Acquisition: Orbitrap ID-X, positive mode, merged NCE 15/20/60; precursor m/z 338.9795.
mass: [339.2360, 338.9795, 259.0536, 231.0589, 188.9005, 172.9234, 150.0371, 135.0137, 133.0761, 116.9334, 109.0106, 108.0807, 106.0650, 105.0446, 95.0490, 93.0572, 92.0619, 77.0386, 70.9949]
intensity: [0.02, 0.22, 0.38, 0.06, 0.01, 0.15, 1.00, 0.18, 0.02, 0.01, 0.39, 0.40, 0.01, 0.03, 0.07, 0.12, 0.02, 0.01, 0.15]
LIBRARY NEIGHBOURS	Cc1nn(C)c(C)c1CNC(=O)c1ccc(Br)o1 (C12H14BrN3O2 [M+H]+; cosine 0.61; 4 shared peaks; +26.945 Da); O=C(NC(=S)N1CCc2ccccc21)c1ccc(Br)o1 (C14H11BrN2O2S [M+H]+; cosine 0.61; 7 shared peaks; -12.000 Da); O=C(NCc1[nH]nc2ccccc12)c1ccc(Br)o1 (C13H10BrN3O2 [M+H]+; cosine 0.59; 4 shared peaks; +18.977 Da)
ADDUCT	[M+H]+
FORMULA	C13H11BrN2O2S
PRECURSOR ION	C13H12BrN2O2S+
FRAGMENTS	259.0536 C13H11N2O2S+; 231.0589 C12H11N2OS+; 172.9234 C5H2BrO2+; 150.0371 C8H8NS+; 135.0137 C7H5NS+; 108.0807 C7H10N+; 93.0572 C6H7N+
SMILES	CN(C(=S)NC(=O)c1ccc(Br)o1)c1ccccc1
